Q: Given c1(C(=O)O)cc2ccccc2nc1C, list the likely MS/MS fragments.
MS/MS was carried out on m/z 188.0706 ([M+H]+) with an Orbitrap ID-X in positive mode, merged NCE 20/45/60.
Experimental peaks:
"115.0539","35"
"128.0492","4"
"142.0649","34"
"143.0727","6"
"144.0806","15"
"170.0601","7"
"188.0706","100"
